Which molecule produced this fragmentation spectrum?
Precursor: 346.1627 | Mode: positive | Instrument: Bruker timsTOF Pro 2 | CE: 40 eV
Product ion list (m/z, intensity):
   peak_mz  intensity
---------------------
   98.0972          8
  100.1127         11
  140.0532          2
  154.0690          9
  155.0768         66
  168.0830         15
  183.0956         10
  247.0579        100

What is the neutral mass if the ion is [M+H]+? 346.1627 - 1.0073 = 345.1554 Da.
Accurate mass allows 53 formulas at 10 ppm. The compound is C15H27N3O2S2 (+2.8 ppm, 4 rings plus double bonds).
Top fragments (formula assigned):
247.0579 C9H15N2O2S2+, loss of C6H13N
183.0956 C9H15N2S+, loss of C6H13NO2S
168.0830 C9H14NS+, loss of C6H14N2O2S
155.0768 C8H13NS+, loss of C7H15N2O2S
154.0690 C8H12NS+, loss of C7H16N2O2S
100.1127 C6H14N+, loss of C9H14N2O2S2
98.0972 C6H12N+, loss of C9H16N2O2S2
Verdict: CC1CCCCN1S(=O)(=O)NCCc1nc(C(C)(C)C)cs1 (formula C15H27N3O2S2).
